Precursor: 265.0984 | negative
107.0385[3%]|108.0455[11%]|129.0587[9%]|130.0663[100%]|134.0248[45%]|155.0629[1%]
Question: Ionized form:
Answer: [M-H]-
Question: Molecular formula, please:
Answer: C16H14N2O2
Question: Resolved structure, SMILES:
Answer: Cc1[nH]c2ccccc2c1C(=O)Nc1ccccc1O
Question: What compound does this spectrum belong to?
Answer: N-(2-hydroxyphenyl)-2-methyl-1H-indole-3-carboxamide
Question: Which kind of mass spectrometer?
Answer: Bruker timsTOF Pro 2
Question: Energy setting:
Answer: stepped 20/40/60 eV
Question: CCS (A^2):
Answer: 160.2
